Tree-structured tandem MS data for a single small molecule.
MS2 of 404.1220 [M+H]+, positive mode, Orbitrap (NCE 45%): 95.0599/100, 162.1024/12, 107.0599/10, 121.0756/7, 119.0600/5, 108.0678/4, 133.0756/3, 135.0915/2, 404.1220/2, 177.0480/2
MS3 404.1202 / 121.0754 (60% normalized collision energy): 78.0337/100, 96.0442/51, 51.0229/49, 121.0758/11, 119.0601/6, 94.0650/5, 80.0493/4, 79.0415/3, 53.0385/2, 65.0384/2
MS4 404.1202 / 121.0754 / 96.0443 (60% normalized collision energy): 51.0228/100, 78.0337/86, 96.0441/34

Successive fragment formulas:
C18H22N5O2S2+, minus C11H13N3O2S2 gives C7H9N2+
1. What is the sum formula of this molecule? C18H21N5O2S2
2. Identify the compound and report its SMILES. CCn1nccc1-c1csc(S(=O)(=O)N2CCN(c3ccccn3)CC2)c1
3. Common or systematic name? 1-{[4-(1-ETHYL-1H-PYRAZOL-5-YL)THIOPHEN-2-YL]SULFONYL}-4-(PYRIDIN-2-YL)PIPERAZINE
